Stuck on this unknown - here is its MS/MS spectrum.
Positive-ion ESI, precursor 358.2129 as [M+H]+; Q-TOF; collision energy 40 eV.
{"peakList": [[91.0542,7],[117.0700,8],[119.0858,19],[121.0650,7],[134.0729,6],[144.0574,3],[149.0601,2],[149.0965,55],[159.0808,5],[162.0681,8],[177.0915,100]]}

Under [M+H]+, neutral M equals 358.2129 - 1.0073 = 357.2056 Da.
40 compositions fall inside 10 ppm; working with C20H27N3O3 (+1.1 ppm; RDBE 9).
Subformula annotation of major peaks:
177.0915 C11H13O2+, loss of C9H15N3O
162.0681 C8H8N3O+, loss of C12H20O2
159.0808 C11H11O+, loss of C9H17N3O2
149.0965 C10H13O+, loss of C10H15N3O2
134.0729 C7H8N3+, loss of C13H20O3
121.0650 C8H9O+, loss of C12H19N3O2
119.0858 C9H11+, loss of C11H17N3O3
117.0700 C9H9+, loss of C11H19N3O3
91.0542 C7H7+, loss of C13H21N3O3; benzyl/tropylium
Interpreted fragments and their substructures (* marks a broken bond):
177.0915 *Cc1cc(OC)cc2c1OC(C)C2
162.0681 *NC1CCCOC1c1cnn(*)c1
149.0965 *Cc1cc(*)cc2c1OC(C)C2
These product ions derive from COc1cc(CNC2CCCOC2c2cnn(C)c2)c2c(c1)CC(C)O2, molecular formula C20H27N3O3.
Positional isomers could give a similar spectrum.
